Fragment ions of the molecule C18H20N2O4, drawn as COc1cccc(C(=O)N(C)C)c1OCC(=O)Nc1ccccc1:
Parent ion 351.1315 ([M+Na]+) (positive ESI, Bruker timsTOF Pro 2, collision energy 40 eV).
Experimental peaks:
m/z (Th), Intensity, label
216.063, 1.00, C10H11NNaO3+
217.070, 0.86, C10H12NNaO3+
202.048, 0.75, C9H9NNaO3+
144.019, 0.61, C7H5NaO2+
198.053, 0.49, C10H9NNaO2+
173.022, 0.35, C10H5O3+
171.006, 0.28, C8H4NaO3+
200.070, 0.15, C12H10NO2+
187.057, 0.04, 
174.055, 0.04, C10H8NO2+
306.075, 0.04, 
